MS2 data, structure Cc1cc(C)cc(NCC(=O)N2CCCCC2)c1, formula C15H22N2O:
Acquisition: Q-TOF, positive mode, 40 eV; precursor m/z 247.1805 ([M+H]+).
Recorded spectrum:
high, above 30% of base peak: 134.097 [C9H12N+] | mid, 5-30%: 86.097 [C5H12N+],91.055 [C7H7+],105.070 [C8H9+],106.076 [C8H10+],107.086 [C8H11+] | low, below 5%: 79.055,119.073 [C8H9N+]
CCS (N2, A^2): 165.5
